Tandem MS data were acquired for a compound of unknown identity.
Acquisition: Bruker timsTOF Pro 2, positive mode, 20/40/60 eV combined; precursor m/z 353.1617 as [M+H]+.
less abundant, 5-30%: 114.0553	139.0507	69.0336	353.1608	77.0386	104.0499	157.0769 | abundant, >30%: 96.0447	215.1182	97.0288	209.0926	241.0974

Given [M+H]+, one obtains M = 353.1617 - 1.0073 = 352.1544 Da.
Candidates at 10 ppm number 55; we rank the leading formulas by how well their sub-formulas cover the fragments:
C10H22FN8O3P +2.2 ppm, 100%
C19H20N4O3 +2.5 ppm, 100%
C13H21N8O2P +5.4 ppm, 100%
C12H17FN10O2 +6.9 ppm, 100%
Equal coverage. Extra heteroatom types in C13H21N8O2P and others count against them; C19H20N4O3 stands (+2.5 ppm, RDBE 12).
With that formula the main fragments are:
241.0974 C14H13N2O2+, loss of C5H8N2O
215.1182 C13H15N2O+, loss of C6H6N2O2
209.0926 C10H13N2O3+, loss of C9H8N2
97.0288 C5H5O2+, loss of C14H16N4O
96.0447 C5H6NO+, loss of C14H15N3O2
Formula C19H20N4O3 - structure Cc1ocnc1CNC(=O)C1CCOC1c1cnn(-c2ccccc2)c1.
